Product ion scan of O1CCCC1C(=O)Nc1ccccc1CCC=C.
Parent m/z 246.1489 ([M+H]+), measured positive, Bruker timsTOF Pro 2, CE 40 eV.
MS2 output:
# Tall (over 30%)
71.0499 [C4H7O+] 106.0661 [C7H8N+] 132.0454 [C8H6NO+]
# Medium (5 to 30%)
91.0545 [C7H7+] 94.0657 [C6H8N+] 104.0503 [C7H6N+] 128.0506 [C9H6N+] 130.0660 [C9H8N+] 132.0813 [C9H10N+] 134.0618 [C8H8NO+] 143.0741 [C10H9N+] 144.0806 [C10H10N+] 146.0614 [C9H8NO+] 148.1136 [C10H14N+] 158.0613 [C10H8NO+] 158.0974 [C11H12N+]
